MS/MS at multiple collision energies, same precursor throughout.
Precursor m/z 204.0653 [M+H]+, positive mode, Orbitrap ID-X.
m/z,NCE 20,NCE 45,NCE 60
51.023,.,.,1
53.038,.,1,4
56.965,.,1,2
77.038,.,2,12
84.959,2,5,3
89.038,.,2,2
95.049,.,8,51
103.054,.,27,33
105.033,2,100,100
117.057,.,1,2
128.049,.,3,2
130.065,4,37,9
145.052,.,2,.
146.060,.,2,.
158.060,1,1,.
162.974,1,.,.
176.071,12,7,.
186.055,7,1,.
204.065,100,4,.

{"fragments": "176.071 C10H10NO2+, 130.065 C9H8N+, 77.038 C6H5+", "formula": "C11H9NO3", "smiles": "Cc1nc(C(=O)O)c(-c2ccccc2)o1"}
